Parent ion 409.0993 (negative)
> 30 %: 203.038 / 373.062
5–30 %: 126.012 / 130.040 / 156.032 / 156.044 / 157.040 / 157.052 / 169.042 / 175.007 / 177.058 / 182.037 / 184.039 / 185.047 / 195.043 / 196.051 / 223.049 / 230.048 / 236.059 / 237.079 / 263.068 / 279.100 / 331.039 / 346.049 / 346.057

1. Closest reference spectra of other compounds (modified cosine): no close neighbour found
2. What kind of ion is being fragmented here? [M-H]-
3. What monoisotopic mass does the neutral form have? 410.1058
4. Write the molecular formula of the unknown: C20H16ClFN6O
5. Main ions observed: 373.062 C19H10ClN6O-, 203.038 C9H4FN4O-, 177.058 C8H6FN4-
6. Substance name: 1-(3-chlorophenyl)-5-ethyl-N-[2-fluoro-5-(1H-1,2,4-triazol-3-yl)phenyl]-1H-pyrazole-4-carboxamide
7. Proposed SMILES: CCc1c(C(=O)Nc2cc(-c3nc[nH]n3)ccc2F)cnn1-c1cccc(Cl)c1
8. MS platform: Bruker timsTOF Pro 2
9. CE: 60 eV
10. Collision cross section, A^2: 190.5
